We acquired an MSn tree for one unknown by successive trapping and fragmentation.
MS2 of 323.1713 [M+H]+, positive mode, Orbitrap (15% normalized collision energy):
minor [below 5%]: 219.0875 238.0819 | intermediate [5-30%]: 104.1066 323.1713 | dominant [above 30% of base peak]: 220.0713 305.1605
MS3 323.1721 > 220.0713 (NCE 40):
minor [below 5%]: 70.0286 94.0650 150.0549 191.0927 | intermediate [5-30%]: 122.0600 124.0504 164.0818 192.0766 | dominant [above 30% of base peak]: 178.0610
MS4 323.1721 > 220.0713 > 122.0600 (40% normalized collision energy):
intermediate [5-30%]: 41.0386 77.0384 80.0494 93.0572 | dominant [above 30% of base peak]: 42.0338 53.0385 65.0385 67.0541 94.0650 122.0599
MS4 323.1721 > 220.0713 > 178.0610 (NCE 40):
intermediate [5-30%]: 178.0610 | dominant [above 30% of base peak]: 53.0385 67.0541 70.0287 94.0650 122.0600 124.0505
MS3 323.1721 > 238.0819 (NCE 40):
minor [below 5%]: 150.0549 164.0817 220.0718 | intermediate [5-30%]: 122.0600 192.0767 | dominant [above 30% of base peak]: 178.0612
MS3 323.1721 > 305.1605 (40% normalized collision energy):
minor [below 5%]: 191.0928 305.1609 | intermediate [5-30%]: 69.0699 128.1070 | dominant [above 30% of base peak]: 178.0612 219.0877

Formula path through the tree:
C15H23N4O4+ -(C5H13NO)-> C10H10N3O3+ -(C3H2N2O2)-> C7H8NO+
C15H23N4O4+ -(C5H13NO)-> C10H10N3O3+ -(C2H2O)-> C8H8N3O2+
C15H23N4O4+ -(H2O)-> C15H21N4O3+
Question: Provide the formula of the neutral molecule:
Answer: C15H22N4O4
Question: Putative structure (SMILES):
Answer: Cc1[nH]c2cc(=O)[nH]n2c(=O)c1CCC(=O)NC(CO)C(C)C
